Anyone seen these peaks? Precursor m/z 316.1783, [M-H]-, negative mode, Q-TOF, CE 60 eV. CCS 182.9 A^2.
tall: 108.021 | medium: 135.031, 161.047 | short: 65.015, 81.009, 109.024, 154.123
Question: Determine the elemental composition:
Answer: C16H23N5O2
Question: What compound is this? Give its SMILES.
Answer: c1(C(C)NC(=O)C(C)CC2CCCC2)nnc2c(=O)[nH]ccn12
